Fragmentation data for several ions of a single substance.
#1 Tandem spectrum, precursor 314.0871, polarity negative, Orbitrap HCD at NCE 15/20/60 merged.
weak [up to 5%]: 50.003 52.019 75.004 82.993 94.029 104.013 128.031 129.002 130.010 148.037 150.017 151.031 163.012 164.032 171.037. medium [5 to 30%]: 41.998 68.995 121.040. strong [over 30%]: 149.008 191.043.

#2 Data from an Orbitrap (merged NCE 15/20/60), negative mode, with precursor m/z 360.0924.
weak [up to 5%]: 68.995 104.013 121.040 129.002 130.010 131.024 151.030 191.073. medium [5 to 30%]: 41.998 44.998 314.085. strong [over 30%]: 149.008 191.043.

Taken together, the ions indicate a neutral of 315.0944 from 314.0871 as [M-H]-; 315.0942 from 360.0924 as [M+HCOO]-.
Q: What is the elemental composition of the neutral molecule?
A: C12H12F3N5O2
Q: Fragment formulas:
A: from the [M-H]- precursor, 121.040 C6H5N2O-, 41.998 CNO-
Q: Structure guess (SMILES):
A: CC(C(=O)Nc1cnn(C)c1)n1nc(C(F)(F)F)ccc1=O
